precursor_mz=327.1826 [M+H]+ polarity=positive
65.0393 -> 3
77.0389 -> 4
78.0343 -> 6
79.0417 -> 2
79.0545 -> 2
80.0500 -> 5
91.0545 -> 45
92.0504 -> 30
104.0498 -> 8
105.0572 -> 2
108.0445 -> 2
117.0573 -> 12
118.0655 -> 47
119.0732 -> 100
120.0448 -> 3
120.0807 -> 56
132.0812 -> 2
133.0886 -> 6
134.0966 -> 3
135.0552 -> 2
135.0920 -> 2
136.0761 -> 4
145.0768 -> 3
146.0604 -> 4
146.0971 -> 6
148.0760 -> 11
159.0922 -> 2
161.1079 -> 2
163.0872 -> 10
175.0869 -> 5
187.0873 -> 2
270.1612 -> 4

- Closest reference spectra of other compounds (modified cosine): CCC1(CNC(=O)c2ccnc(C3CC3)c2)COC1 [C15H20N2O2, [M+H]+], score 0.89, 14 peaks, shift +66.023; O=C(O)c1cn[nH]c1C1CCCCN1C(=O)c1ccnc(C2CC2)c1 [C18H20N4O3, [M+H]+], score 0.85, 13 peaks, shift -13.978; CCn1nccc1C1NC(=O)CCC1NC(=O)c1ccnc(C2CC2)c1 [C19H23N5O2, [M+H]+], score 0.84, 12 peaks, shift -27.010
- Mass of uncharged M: 326.1743
- Formula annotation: C18H22N4O2
- Total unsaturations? 10
- Output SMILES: Cc1nnc(C2CCCN(C(=O)c3ccnc(C4CC4)c3)C2C)o1
- Instrument: Bruker timsTOF Pro 2
- Which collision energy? 60 eV
- CCS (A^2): 178.9
